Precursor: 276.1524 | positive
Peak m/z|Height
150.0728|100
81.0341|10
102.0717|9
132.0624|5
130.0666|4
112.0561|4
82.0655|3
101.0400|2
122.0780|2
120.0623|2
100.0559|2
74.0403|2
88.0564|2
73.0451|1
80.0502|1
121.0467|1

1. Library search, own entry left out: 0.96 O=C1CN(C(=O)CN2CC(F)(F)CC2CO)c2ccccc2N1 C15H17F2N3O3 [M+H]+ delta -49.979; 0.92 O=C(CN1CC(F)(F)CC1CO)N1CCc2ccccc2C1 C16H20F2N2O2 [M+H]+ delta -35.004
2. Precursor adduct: [M+H]+
3. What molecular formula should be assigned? C12H19F2N3O2
4. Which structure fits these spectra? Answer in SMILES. CCN(CCC#N)C(=O)CN1CC(F)(F)CC1CO
5. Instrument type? Bruker timsTOF Pro 2
6. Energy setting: 40 eV
7. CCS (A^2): 158.4
